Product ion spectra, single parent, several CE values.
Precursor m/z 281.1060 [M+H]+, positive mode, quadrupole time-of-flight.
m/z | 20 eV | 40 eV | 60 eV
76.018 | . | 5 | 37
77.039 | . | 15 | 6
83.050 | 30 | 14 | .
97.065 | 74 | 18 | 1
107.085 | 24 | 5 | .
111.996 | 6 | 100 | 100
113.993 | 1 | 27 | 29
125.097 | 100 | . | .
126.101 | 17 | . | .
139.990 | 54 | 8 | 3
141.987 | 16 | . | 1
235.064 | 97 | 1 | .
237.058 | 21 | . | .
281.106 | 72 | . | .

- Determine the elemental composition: C14H17ClN2O2
- Connectivity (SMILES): CC(=O)Nc1cc(Cl)ccc1C(=O)N1CCCCC1
- Identify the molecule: N-[5-chloro-2-(piperidine-1-carbonyl)phenyl]acetamide
